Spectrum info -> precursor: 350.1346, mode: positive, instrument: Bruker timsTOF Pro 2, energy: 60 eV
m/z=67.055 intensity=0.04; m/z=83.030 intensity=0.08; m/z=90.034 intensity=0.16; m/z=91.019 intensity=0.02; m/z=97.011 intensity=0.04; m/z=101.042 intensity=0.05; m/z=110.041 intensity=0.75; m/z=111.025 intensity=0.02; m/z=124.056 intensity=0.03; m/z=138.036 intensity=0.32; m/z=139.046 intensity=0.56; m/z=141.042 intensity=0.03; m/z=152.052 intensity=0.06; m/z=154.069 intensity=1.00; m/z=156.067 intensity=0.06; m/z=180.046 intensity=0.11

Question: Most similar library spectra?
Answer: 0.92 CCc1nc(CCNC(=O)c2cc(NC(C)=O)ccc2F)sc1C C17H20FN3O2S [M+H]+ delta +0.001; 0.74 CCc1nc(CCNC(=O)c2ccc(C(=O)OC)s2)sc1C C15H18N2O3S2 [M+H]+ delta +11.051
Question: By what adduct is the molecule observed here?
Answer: [M+H]+
Question: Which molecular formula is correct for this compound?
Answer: C17H20FN3O2S
Question: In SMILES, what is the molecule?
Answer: C(Cc1nc(CC)c(C)s1)NC(=O)c1ccc(F)c(NC(C)=O)c1
Question: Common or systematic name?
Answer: 3-acetamido-N-[2-(4-ethyl-5-methyl-1,3-thiazol-2-yl)ethyl]-4-fluorobenzamide
